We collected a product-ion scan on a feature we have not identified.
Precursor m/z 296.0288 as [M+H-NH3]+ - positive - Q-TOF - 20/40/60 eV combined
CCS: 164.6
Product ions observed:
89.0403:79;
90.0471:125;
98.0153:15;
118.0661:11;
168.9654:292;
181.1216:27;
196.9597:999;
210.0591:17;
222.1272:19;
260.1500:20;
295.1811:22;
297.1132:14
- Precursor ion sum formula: C13H15BrNO2+
- Formula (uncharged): C13H17BrN2O2
- Please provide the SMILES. Cc1c(Br)cccc1C(=O)NCC(C)(C)C(N)=O
